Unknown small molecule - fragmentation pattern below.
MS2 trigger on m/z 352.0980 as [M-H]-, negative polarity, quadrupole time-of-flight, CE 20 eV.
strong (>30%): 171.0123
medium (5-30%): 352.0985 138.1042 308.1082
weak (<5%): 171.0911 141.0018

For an [M-H]- ion, the uncharged species has mass 352.0980 + 1.0073 = 353.1053 Da.
The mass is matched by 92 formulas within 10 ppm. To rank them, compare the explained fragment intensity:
C13H13F2N7O3 +1.4 ppm, 100%
C10H14F3N7O4 -1.9 ppm, 100%
C15H19N3O5S +2.1 ppm, 100%
The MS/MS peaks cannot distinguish C15H19N3O5S from C13H13F2N7O3. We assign C15H19N3O5S (+2.1 ppm error, RDBE 8).
What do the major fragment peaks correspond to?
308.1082 C14H18N3O3S-, loss of carbon dioxide (CO2)
171.0123 C7H7O3S-, loss of C8H11N3O2
138.1042 C7H12N3-, loss of C8H6O5S
Cleaved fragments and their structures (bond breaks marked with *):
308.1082 *c1cc(S(=O)(=O)Nc2cc(CCCC)n[nH]2)ccc1OC
171.0123 *c1cc(S(*)(=O)=O)ccc1OC
138.1042 *Nc1cc(CCCC)n[nH]1
Annotation: CCCCc1cc(NS(=O)(=O)c2ccc(OC)c(C(=O)O)c2)[nH]n1, C15H19N3O5S
